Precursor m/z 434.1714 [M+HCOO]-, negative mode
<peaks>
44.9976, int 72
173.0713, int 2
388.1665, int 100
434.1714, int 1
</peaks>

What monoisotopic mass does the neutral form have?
389.1739
Possible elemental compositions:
C16H33Cl2NO5 (-1.0 ppm), C13H29FN3O7P (+1.2 ppm), C21H25F2N3S (-1.4 ppm), C23H23N3O3 (-1.9 ppm), C13H24ClF4N7 (+3.6 ppm); 47 CHNOPSFCl formulas within 5 ppm
From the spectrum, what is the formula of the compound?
C23H23N3O3
Structural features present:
amide, lactam, benzene ring, indole, morpholine
SMILES:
O=C1COCC(CC2CN(C(=O)Cn3ccc4ccccc43)c3ccccc32)N1
MS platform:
Orbitrap ID-X
Energy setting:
15% (normalized)
